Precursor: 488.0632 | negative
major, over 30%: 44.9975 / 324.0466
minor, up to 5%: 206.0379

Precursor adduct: [M+HCOO]-
Exact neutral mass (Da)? 443.0643
State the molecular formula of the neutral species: C17H21N3O5S3
SMILES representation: CN(C(=O)c1cc(-c2cccs2)n(C2CCS(=O)(=O)C2)n1)C1CCS(=O)(=O)C1
Instrument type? Orbitrap ID-X
Which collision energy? NCE 15
